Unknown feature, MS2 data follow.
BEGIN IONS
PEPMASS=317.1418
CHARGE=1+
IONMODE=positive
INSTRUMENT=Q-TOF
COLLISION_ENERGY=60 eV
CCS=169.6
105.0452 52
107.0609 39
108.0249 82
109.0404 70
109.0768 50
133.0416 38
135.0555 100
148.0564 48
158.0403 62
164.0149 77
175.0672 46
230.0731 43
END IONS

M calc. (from [M+H]+): 317.1418 - 1.0073 = 316.1345 Da
Of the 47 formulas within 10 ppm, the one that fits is C16H17FN4O2 (+3.1 ppm, RDBE 10).
Interpretation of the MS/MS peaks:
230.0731 C12H9FN3O+, loss of C4H9NO
164.0149 C8H3FNO2+, loss of C8H15N3
135.0555 C7H7N2O+, loss of C9H11FN2O
108.0249 C6H3FN+, loss of C10H15N3O2
107.0609 C6H7N2+, loss of C10H11FN2O2
105.0452 C6H5N2+, loss of C10H13FN2O2
Putative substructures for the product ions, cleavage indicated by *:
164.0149 *C(=O)Nc1ccc(F)c(C(*)=O)c1
135.0555 *Nc1ccc(*)c(C(N)=O)c1
108.0249 *Nc1ccc(F)c(*)c1
The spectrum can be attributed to N-(3-carbamoyl-4-fluorophenyl)-4-cyclobutyl-1-methyl-1H-pyrazole-5-carboxamide, C16H17FN4O2, C(N)(=O)c1cc(NC(=O)c2c(C3CCC3)cnn2C)ccc1F.
